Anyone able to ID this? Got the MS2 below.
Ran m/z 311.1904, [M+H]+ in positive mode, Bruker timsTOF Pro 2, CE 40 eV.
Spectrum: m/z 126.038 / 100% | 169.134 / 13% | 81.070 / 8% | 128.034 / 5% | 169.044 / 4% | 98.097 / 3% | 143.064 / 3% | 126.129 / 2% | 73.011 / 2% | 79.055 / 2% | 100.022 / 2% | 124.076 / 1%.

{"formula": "C15H26N4OS", "smiles": "Cc1csc(C(C)NC(=O)NCC2(N(C)C)CCCC2)n1"}
